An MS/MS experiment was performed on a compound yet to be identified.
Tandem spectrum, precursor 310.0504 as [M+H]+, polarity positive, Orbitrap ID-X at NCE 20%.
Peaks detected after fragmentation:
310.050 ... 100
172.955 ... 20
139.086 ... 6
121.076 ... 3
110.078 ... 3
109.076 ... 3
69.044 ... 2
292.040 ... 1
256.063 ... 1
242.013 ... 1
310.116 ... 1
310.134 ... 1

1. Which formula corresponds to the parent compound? C14H13Cl2N3O
2. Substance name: 1-{[1-(2,4-dichlorobenzoyl)azetidin-3-yl]methyl}-1H-imidazole
3. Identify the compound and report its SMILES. O=C(c1ccc(Cl)cc1Cl)N1CC(Cn2ccnc2)C1
